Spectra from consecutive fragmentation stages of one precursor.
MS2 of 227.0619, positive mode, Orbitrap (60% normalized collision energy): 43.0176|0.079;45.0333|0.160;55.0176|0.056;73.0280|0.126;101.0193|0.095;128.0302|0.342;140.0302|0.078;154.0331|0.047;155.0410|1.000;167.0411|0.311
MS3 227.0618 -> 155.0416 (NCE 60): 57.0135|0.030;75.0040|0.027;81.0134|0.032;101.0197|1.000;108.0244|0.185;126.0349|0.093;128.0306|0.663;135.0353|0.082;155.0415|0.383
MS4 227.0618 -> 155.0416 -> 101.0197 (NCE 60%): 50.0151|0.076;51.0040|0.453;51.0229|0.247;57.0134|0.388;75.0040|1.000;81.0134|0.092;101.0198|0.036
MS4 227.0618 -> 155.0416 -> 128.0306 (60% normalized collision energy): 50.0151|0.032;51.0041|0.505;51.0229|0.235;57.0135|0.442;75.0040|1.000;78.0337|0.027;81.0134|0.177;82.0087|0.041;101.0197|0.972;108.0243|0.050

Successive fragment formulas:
C10H9F2N2O2+ -(C3H4O2)-> C7H5F2N2+ -(C2H2N2)-> C5H3F2+
C10H9F2N2O2+ -(C3H4O2)-> C7H5F2N2+ -(CHN)-> C6H4F2N+
- Which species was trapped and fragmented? [M+H]+
- Molecular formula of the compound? C10H8F2N2O2
- 2D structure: O=C(O)CCn1cnc2cc(F)c(F)cc21
